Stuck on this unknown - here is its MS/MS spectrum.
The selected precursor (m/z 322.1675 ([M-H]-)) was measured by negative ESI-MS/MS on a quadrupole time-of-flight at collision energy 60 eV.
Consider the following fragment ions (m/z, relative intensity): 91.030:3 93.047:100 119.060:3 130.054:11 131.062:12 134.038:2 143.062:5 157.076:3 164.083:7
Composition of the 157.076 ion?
C10H9N2-
Proposed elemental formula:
C18H21N5O
Which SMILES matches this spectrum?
c1nc(NCCCc2nc3ccccc3[nH]2)ccc1C(=O)NCC
